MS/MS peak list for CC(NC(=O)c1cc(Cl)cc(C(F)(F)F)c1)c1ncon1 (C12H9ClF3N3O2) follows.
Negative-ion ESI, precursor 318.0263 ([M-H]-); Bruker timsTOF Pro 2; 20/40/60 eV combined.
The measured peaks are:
0-5% | 272.022 [C11H6ClF3N3-]; 262.026; 145.984
5-30% | 318.026 [C12H8ClF3N3O2-]; 290.031 [C11H8ClF3N3O-]; 237.005; 178.988 [C7H3ClF3-]
30-100% | 69.011 [C2HN2O-]
